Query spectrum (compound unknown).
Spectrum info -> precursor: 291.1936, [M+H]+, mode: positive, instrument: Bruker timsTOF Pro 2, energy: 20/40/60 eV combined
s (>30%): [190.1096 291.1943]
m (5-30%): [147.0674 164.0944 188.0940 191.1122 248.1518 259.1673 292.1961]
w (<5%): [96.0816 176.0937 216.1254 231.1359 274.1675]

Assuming [M+H]+, what neutral mass results? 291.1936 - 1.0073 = 290.1863 Da.
13 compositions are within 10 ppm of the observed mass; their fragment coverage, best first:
C14H22N6O +2.8 ppm, 82%
C14H30N2S2 +4.4 ppm, 12%
C9H22F4N6 +7.3 ppm, 6%
Checked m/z 190.1096 again - fits C9H12N5+ under C14H22N6O, nothing fits under C14H30N2S2.
Fragments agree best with C14H22N6O, which has 7 rings plus double bonds and a +2.8 ppm error.
What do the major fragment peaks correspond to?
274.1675 C14H20N5O+, loss of ammonia (H3N)
259.1673 C13H19N6+, loss of methanol (CH4O)
248.1518 C12H18N5O+, loss of C2H5N
231.1359 C11H15N6+, loss of C3H8O
216.1254 C11H14N5+, loss of C3H9NO
190.1096 C9H12N5+, loss of C5H11NO
188.0940 C9H10N5+, loss of C5H13NO
164.0944 C7H10N5+, loss of C7H13NO
147.0674 C7H7N4+, loss of C7H16N2O
So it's n1cc2c(N3CCNCC3CCOC)nc(C)nc2n1C, which fits C14H22N6O.
